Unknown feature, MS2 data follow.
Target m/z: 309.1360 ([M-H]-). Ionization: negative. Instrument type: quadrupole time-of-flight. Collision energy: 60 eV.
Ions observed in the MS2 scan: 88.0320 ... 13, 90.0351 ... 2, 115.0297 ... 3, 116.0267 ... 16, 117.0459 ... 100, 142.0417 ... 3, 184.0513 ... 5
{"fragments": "184.0513 C10H6N3O-; 117.0459 C7H5N2-; 88.0320 C7H4-", "formula": "C17H18N4O2", "rdbe": "11", "smiles": "Cn1cccc1C1COCCN1C(=O)c1n[nH]c2ccccc12", "name": "3-[3-(1-methyl-1H-pyrrol-2-yl)morpholine-4-carbonyl]-1H-indazole"}
